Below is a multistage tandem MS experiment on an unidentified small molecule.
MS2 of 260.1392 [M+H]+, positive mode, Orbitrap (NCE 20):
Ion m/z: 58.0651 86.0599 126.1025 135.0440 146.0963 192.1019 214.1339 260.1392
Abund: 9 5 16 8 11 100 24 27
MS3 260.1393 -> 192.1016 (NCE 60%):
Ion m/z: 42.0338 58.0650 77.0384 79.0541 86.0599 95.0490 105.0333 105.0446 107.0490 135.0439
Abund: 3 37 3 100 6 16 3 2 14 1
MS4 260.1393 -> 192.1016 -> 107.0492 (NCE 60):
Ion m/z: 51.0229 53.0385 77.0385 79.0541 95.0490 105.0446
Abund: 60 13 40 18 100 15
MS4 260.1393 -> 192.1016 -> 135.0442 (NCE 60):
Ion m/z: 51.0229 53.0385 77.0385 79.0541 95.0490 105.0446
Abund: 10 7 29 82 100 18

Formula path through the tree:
C14H18N3O2+ -(C3H4N2)-> C11H14NO2+ -(C4H7NO)-> C7H7O+
C14H18N3O2+ -(C3H4N2)-> C11H14NO2+ -(C3H7N)-> C8H7O2+
- Deduce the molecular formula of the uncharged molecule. C14H17N3O2
- Give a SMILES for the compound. CN(CCn1cccn1)C(C(=O)O)c1ccccc1
